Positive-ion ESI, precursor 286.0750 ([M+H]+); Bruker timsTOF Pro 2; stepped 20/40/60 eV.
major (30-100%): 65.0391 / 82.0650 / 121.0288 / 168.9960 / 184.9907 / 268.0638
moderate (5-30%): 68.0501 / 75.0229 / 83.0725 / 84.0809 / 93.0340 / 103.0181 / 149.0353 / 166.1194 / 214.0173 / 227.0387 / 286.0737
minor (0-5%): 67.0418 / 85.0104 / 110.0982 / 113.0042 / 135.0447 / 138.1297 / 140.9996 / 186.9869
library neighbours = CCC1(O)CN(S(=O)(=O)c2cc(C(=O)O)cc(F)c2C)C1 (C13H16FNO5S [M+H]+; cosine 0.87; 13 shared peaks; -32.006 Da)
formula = C12H15NO5S
precursor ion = C12H16NO5S+
fragments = 268.0638 C12H14NO4S+; 184.9907 C7H5O4S+; 121.0288 C7H5O2+
smiles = CCC1(O)CN(S(=O)(=O)c2ccc(C(=O)O)cc2)C1
